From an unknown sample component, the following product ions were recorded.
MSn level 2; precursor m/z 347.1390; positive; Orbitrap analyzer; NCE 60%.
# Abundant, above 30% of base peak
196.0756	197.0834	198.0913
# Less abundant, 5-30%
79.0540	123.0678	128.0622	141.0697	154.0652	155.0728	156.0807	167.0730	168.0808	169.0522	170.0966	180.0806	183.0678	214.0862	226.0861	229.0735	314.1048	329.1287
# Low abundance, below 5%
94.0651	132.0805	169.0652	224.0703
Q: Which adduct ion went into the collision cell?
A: [M+H]+
Q: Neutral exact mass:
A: 346.1317
Q: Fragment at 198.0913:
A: C13H12NO+
Q: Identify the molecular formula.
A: C21H18N2O3
Q: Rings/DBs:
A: 14
Q: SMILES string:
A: Cc1cccc(O)c1NC(=O)c1cncc(-c2ccc3c(c2)CCO3)c1
